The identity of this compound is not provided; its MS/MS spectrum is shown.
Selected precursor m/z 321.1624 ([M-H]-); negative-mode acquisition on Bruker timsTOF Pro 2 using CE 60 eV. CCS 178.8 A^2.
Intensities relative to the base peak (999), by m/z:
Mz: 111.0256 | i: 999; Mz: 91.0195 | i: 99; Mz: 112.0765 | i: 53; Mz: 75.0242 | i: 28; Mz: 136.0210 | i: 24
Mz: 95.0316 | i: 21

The [M-H]- assignment implies a neutral mass of 321.1624 + 1.0073 = 322.1697 Da.
Formula: C17H23FN2O3, +1.3 ppm, RDBE 7 (one of 28 candidates at 10 ppm).
Proposed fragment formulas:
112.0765 C6H10NO-, loss of C11H12FNO2
111.0256 C6H4FO-, loss of C11H18N2O2
The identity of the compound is CCOc1c(F)cccc1C(=O)NCCNC(=O)C1CCCC1, formula C17H23FN2O3.
